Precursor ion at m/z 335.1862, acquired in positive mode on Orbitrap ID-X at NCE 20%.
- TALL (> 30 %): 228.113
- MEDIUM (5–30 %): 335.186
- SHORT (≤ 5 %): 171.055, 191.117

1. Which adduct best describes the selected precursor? [M+H]+
2. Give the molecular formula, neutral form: C20H22N4O
3. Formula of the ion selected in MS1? C20H23N4O+
4. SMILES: CN(CCCNC(=O)c1cccn1-c1cccnc1)c1ccccc1
5. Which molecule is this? N-{3-[METHYL(PHENYL)AMINO]PROPYL}-1-(PYRIDIN-3-YL)-1H-PYRROLE-2-CARBOXAMIDE
